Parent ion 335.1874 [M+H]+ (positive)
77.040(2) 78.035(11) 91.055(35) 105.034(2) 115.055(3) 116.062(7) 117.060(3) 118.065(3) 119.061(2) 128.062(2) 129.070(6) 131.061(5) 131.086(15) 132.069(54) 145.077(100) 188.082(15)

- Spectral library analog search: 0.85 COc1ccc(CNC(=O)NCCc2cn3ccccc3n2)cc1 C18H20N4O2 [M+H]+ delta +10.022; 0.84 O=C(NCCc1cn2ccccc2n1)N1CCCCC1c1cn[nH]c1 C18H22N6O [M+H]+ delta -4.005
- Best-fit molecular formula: C20H22N4O
- Groups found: urea; benzene ring; pyridine; pyrrolidine; imidazole
- Inferred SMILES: C1CCN(C(=O)NCCc2cn3ccccc3n2)C1c1ccccc1
- Which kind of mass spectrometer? Bruker timsTOF Pro 2
- CE: 60 eV
- CCS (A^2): 182.1
